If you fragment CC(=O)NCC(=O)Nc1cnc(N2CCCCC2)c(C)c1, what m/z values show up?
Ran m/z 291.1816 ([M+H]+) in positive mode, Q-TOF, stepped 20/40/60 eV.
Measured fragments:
# INTENSE, 30-100%
192.150	291.182
# MODERATE, 5-30%
107.060	123.079	124.086	136.087	148.087	162.103	190.135	202.134	204.150	249.171
Collision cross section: 174.2
